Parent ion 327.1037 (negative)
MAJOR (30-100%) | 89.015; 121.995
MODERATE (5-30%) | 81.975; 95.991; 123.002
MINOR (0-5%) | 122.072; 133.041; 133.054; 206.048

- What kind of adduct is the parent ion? [M-H]-
- Mass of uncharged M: 328.1106
- Candidate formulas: C16H22Cl2N2O (+0.2 ppm), C15H16N6OS (+1.1 ppm), C14H27Cl2O2P (-4.9 ppm), C10H22FN4O3PS (-7.5 ppm); 66 CHNOPSFCl formulas within 10 ppm
- Which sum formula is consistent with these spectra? C15H16N6OS
- What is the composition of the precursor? C15H15N6OS-
- Label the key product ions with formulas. 121.995 C5H2N2S-; 95.991 C4H2NS-; 89.015 C5HN2-
- Identify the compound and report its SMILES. N#Cc1ccsc1NC(=O)CN1CCn2c(nnc2C2CC2)C1
- Instrument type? Bruker timsTOF Pro 2
- Which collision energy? 60 eV
- CCS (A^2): 180.3
